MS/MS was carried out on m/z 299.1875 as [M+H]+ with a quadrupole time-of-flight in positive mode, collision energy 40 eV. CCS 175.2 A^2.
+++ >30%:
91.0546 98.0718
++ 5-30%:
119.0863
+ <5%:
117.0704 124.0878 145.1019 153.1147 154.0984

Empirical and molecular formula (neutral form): C17H22N4O. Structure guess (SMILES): n1c(C)nn(C2CN(C(=O)C(CC)c3ccccc3)C2)c1C. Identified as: 1-[3-(3,5-dimethyl-1H-1,2,4-triazol-1-yl)azetidin-1-yl]-2-phenylbutan-1-one.
